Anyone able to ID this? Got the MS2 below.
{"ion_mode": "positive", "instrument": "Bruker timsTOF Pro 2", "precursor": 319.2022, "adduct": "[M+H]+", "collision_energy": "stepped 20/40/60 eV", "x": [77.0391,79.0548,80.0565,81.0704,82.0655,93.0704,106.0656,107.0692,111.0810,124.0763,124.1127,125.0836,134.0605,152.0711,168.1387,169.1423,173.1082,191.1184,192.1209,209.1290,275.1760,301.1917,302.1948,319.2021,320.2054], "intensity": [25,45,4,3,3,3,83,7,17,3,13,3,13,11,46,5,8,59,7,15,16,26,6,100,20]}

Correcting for [M+H]+, the parent compound comes out at 319.2022 - 1.0073 = 318.1949 Da.
10 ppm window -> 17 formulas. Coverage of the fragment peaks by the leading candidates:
C11H26N8OS -0.3 ppm, 71%
C18H26N2O3 +1.8 ppm, 89%
C12H27N6O2P +5.1 ppm, 72%
C11H23FN8O2 +6.7 ppm, 74%
Formula C18H26N2O3 matches the most product ion signal (+1.8 ppm, 7 rings plus double bonds).
Fragment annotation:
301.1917 C18H25N2O2+, loss of water (H2O)
275.1760 C16H23N2O2+, loss of C2H4O
209.1290 C11H17N2O2+, loss of C7H10O
191.1184 C11H15N2O+, loss of C7H12O2
168.1387 C10H18NO+, loss of C8H9NO2
111.0810 C7H11O+, loss of C11H16N2O2
106.0656 C7H8N+, loss of C11H19NO3
79.0548 C6H7+, loss of C12H20N2O3
77.0391 C6H5+, loss of C12H22N2O3
Substructure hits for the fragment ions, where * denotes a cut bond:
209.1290 *OC(C)CN(*)C(=O)c1cccc(CC)n1
191.1184 *C(C)CN(*)C(=O)c1cccc(CC)n1
111.0810 *CC1(*)CCOC(C)C1
106.0656 *c1cccc(CC)n1
Name: 4-(6-ethylpyridine-2-carbonyl)-2,8-dimethyl-1,9-dioxa-4-azaspiro[5.5]undecane; Formula: C18H26N2O3; SMILES: CCc1cccc(C(=O)N2CC(C)OC3(CCOC(C)C3)C2)n1
